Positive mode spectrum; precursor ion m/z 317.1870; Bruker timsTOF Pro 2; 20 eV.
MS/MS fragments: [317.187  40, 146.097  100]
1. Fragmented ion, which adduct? [M+H]+
2. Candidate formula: C18H24N2O3
3. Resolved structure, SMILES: C1CN(C(=O)CN2c3ccccc3CC2C)CCC1C(=O)OC
